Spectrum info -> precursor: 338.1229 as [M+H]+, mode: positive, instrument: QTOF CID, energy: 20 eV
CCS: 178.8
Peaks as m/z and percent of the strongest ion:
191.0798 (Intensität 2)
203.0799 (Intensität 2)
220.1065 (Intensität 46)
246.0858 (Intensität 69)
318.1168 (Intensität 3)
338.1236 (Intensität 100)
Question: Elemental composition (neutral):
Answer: C15H14F3N5O
Question: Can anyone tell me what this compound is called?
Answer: 5-{3-[5-(trifluoromethyl)-1H-imidazol-2-yl]piperidine-1-carbonyl}-1H-pyrrole-3-carbonitrile
Question: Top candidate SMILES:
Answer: N#Cc1c[nH]c(C(=O)N2CCCC(c3ncc(C(F)(F)F)[nH]3)C2)c1
